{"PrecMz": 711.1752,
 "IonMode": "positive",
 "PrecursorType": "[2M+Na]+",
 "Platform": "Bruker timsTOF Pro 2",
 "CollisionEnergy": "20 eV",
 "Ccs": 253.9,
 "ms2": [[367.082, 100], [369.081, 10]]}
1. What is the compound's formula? C18H17ClN2O3
